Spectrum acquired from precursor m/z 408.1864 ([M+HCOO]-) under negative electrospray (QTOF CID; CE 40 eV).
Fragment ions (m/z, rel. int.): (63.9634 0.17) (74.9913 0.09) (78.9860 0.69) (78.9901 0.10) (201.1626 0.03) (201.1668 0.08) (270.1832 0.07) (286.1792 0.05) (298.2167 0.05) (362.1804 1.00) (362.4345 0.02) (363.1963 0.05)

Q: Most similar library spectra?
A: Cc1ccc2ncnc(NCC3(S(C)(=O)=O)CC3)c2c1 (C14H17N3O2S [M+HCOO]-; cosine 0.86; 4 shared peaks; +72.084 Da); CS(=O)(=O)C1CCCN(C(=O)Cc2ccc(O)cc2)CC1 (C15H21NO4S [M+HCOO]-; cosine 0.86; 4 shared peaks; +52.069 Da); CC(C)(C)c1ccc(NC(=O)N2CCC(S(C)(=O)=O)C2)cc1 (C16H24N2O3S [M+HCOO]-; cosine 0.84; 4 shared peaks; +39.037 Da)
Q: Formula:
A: C20H29NO3S
Q: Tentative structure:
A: CC(C)(C)c1ccc(C2(C(=O)NC3CCS(=O)(=O)C3)CCCC2)cc1
